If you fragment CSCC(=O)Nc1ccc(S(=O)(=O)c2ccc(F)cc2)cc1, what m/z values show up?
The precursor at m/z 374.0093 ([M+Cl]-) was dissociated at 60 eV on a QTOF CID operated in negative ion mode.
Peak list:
**MAJOR (above 30% of base peak)** 107.0373,155.0034,250.0341
**MODERATE (5-30%)** 91.0404,156.0124,158.9949,250.0605,290.0274
CCS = 244.8
